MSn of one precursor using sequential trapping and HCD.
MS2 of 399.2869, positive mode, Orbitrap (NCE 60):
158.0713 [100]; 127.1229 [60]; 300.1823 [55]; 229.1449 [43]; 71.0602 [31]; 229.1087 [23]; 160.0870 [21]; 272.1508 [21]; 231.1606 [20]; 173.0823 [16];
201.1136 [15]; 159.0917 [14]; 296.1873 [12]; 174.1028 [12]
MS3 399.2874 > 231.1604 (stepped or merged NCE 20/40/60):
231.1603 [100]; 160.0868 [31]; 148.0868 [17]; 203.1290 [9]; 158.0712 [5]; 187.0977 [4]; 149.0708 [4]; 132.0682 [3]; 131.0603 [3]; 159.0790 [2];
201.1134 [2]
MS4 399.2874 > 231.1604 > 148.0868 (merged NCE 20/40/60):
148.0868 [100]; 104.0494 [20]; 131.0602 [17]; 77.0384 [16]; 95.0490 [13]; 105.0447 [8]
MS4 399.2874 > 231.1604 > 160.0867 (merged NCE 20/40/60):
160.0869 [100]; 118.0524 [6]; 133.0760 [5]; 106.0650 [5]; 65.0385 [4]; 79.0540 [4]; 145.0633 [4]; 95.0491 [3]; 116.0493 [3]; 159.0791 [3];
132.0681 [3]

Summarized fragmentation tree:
C22H35N6O+ -(C9H16N2O)-> C13H19N4+ -(C4H9N)-> C9H10N3+
ADDUCT: [M+H]+
FORMULA: C22H34N6O
NAME: N,N-DIETHYL-5,7-DIMETHYL-2-[4-(2-METHYLPROPYL)PIPERAZINE-1-CARBONYL]PYRIDO[2,3-D]PYRIMIDIN-4-AMINE
SMILES: CCN(CC)c1nc(C(=O)N2CCN(CC(C)C)CC2)nc2nc(C)cc(C)c12
